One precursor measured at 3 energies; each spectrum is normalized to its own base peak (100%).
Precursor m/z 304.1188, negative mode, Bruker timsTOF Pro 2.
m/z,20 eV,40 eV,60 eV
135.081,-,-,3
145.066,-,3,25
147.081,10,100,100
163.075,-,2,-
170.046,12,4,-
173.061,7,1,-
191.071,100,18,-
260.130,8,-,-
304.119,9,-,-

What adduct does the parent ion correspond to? [M-H]-. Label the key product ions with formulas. 170.046 C7H8NO4-; 147.081 C10H11O-; 145.066 C10H9O-. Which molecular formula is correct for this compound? C16H19NO5. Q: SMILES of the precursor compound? Cc1cc2c(cc1C)OC(C(=O)N1CCOCC1C(=O)O)C2. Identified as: 4-(5,6-dimethyl-2,3-dihydro-1-benzofuran-2-carbonyl)morpholine-3-carboxylic acid.
